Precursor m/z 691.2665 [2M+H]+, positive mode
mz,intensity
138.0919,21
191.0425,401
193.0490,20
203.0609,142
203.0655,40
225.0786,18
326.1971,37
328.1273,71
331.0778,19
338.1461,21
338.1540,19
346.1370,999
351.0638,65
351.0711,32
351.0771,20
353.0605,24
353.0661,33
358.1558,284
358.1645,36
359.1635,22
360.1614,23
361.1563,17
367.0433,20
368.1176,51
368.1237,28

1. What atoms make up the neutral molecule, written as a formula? C15H18F3N3O3
2. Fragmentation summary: 346.1370 C15H19F3N3O3+, 328.1273 C15H17F3N3O2+, 191.0425 C7H6F3N2O+
3. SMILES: Cc1nn(CC(F)(F)F)cc1C(=O)N1CCC2(CC1)CC2C(=O)O
4. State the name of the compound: 6-[3-methyl-1-(2,2,2-trifluoroethyl)-1H-pyrazole-4-carbonyl]-6-azaspiro[2.5]octane-1-carboxylic acid
5. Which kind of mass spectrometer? Bruker timsTOF Pro 2
6. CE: stepped 20/40/60 eV
7. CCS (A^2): 242.4
